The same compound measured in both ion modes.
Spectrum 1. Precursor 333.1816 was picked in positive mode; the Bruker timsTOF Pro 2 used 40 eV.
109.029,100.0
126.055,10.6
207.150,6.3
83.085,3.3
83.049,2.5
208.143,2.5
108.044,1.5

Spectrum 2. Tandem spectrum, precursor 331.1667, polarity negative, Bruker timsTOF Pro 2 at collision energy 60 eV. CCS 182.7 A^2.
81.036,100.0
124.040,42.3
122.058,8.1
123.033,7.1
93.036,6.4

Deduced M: 332.1743 from 333.1816 as [M+H]+; 332.1740 from 331.1667 as [M-H]-.
- Elemental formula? C18H24N2O4
- Peak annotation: from the [M+H]+ precursor, 207.150 C12H19N2O+; 126.055 C6H8NO2+; 109.029 C6H5O2+; 83.085 C6H11+
- Structure, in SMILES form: Cc1occc1C(=O)NCC(C)(NC(=O)c1ccoc1C)C(C)C
